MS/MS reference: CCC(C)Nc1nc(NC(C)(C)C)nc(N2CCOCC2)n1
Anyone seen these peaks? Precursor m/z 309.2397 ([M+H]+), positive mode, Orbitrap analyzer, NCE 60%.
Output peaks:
ions = [(44.0494, 3, "C2H6N+"), (57.0698, 13, "C4H9+"), (85.0507, 13), (111.0663, 24), (153.0881, 93), (197.1144, 100, "C7H13N6O+"), (253.1767, 11, "C11H21N6O+")]
